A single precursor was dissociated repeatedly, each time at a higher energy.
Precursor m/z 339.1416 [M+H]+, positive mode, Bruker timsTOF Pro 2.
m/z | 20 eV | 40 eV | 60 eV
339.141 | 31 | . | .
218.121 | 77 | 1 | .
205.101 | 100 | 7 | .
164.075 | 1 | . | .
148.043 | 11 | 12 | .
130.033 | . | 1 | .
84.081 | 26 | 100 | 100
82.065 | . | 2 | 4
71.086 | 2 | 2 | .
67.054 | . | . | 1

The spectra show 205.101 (C8H17N2O2S+) as the strongest signal at low energy, with 84.081 (C5H10N+) taking its place at high energy.
Question: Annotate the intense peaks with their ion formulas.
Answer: 218.121 C10H20NO2S+; 205.101 C8H17N2O2S+; 148.043 C5H10NO2S+; 84.081 C5H10N+
Question: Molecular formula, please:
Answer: C13H26N2O4S2
Question: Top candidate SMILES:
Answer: C1CC(N2CCCS2(=O)=O)CN(S(=O)(=O)CC(C)(C)C)C1
